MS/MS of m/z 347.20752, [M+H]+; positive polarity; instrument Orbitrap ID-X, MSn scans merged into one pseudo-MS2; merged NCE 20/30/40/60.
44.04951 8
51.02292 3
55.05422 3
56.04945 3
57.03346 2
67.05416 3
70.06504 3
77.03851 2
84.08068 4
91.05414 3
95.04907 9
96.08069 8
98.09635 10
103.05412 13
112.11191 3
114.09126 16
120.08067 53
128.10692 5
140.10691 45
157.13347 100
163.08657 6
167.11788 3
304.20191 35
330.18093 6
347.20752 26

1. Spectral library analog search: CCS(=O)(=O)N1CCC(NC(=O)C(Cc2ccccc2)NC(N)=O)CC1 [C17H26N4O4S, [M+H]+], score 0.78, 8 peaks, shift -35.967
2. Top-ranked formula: C18H26N4O3
3. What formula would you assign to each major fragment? 157.13347 C8H17N2O+, 140.10691 C8H14NO+, 120.08067 C8H10N+
4. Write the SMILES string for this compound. NC(=O)NC(Cc1ccccc1)C(=O)NCC1CN2CCCC2CO1
